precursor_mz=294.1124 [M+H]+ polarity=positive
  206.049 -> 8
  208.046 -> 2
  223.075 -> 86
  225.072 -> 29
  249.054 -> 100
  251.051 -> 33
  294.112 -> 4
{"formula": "C13H16ClN5O", "smiles": "CCNC(=O)NCCc1nc(-c2ccc(Cl)cc2)n[nH]1", "instrument": "Bruker timsTOF Pro 2", "collision_energy": "20 eV", "ccs": "169.5"}
